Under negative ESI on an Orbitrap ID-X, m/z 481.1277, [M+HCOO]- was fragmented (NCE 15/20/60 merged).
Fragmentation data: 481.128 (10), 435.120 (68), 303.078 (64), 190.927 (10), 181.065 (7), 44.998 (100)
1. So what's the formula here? C22H25ClO7
2. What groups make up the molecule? alcohol, benzene ring, aryl chloride
3. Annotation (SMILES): CCOc1ccc(Cc2cc(C34OCC(CO)(O3)C(O)C(O)C4O)ccc2Cl)cc1
4. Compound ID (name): Ertugliflozin
